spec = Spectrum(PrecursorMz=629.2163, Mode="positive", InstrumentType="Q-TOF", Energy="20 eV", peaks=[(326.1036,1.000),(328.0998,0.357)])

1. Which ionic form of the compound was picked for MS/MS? [2M+Na]+
2. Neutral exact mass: 303.1138
3. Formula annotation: C16H18ClN3O
